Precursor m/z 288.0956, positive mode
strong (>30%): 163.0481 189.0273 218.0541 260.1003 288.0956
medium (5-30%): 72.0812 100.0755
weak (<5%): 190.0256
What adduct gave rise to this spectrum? [M+H-NH3]+. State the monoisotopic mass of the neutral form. 304.1147. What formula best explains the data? C12H15F3N4O2. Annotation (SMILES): CC(C)(CNC(=O)Nc1cc(C(F)(F)F)ccn1)C(N)=O. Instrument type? Bruker timsTOF Pro 2. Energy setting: 20 eV. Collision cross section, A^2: 161.0.
